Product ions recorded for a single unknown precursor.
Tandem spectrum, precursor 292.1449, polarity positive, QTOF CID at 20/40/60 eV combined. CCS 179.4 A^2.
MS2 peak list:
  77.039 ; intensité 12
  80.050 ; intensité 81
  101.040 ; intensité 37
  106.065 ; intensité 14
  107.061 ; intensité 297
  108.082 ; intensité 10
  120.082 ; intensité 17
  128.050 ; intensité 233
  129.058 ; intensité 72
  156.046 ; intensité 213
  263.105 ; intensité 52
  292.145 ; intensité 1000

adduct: [M+H]+
formula: C18H17N3O
smiles: CCC(NC(=O)c1ccc2ncccc2c1)c1ccncc1
